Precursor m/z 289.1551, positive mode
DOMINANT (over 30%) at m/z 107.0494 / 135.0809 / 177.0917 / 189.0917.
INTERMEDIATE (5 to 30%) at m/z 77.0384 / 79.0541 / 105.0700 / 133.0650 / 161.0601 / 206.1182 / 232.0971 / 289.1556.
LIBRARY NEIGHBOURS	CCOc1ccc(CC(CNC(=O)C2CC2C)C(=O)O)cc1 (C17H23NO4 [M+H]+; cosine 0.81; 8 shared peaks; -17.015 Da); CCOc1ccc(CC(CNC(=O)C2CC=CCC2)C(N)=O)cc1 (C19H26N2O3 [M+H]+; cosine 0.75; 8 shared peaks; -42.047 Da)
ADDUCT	[M+H-NH3]+
FORMULA	C16H23N3O3
PRECURSOR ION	C16H21N2O3+
FRAGMENTS	206.1182 C12H16NO2+; 189.0917 C12H13O2+; 177.0917 C11H13O2+; 135.0809 C9H11O+; 133.0650 C9H9O+; 107.0494 C7H7O+; 105.0700 C8H9+; 77.0384 C6H5+
DIAGNOSTIC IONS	107.0494 = hydroxybenzyl, 77.0384 = phenyl
GROUPS	amide; urea; benzene ring
SMILES	O=C(N)C(CNC(=O)NC1CC1)Cc1ccc(OCC)cc1
INSTRUMENT	Bruker timsTOF Pro 2
COLLISION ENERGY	stepped 20/40/60 eV
CCS	165.3
